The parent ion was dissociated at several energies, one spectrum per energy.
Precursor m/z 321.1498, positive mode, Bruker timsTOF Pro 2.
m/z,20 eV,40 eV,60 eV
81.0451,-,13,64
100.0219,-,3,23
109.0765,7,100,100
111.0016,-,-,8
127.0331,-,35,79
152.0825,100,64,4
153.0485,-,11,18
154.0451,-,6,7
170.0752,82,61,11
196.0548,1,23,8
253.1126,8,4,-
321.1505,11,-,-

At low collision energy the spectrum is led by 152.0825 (C7H10N3O+); at high energy, 109.0765 (C6H9N2+) takes over.
So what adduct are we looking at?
[M+H]+
Assign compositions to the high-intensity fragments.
196.0548 C8H10N3OS+; 170.0752 C7H12N3S+; 153.0485 C7H9N2S+; 152.0825 C7H10N3O+; 127.0331 C5H7N2S+; 109.0765 C6H9N2+; 81.0451 C4H5N2+
Determine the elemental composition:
C14H20N6OS
Report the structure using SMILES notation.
O=C(NCCCn1cccn1)N1CCN(c2nccs2)CC1
